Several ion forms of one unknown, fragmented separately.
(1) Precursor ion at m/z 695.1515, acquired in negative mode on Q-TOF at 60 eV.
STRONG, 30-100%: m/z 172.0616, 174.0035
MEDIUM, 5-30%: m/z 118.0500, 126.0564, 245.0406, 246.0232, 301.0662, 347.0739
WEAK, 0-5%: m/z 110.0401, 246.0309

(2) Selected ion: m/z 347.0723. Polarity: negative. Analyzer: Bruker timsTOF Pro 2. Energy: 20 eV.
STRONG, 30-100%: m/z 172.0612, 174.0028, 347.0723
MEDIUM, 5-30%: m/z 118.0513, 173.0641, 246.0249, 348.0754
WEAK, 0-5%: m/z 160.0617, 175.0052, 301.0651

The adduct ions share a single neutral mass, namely 348.0794 from 695.1515 as [2M-H]-; 348.0796 from 347.0723 as [M-H]-.
FORMULA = C13H17FN2O6S
FRAGMENTS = from the [M-H]- precursor, 301.0651 C12H14FN2O4S-; 174.0028 C6H5FNO2S-; 172.0612 C7H10NO4-; 160.0617 C6H10NO4-; 118.0513 C4H8NO3-
SMILES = CC(O)(CNC(=O)CCNS(=O)(=O)c1ccc(F)cc1)C(=O)O
